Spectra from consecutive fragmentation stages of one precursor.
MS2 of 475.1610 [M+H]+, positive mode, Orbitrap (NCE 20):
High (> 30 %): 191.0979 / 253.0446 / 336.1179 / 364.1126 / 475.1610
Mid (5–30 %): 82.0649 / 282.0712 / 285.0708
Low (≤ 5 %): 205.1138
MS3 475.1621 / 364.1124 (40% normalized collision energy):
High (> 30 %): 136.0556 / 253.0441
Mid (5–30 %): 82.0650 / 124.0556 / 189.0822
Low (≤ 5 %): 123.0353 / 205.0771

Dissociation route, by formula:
C23H25F2N4O3S+, minus C6H6FN gives C17H19FN3O3S+
Q: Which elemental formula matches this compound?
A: C23H24F2N4O3S
Q: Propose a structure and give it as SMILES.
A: Cc1nn(-c2ccc(F)cc2)c(C)c1S(=O)(=O)N1CCC(C(=O)Nc2ccccc2F)CC1
